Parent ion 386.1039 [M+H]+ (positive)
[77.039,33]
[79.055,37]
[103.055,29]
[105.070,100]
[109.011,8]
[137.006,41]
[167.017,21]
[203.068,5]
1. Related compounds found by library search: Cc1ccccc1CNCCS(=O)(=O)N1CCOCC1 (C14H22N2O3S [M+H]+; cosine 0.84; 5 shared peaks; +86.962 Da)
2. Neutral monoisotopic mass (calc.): 385.0959
3. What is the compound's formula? C18H18F3NO3S
4. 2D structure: c1c(C)ccc(CNC(=O)c2cc3c(s2)CCOC3)c1OCC(F)(F)F
5. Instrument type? Bruker timsTOF Pro 2
6. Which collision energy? 60 eV
7. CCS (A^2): 188.9
